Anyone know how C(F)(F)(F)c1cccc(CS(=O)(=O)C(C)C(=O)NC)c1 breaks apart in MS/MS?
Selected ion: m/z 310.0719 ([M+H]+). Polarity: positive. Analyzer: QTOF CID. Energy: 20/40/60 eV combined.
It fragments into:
m/z	77.006	86.060	87.068	109.045	119.029	134.027	139.036	141.051	159.042	245.102	246.110	290.066	310.072
I	6	4	8	25	4	6	3	3	100	4	4	3	4
CCS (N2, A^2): 156.9
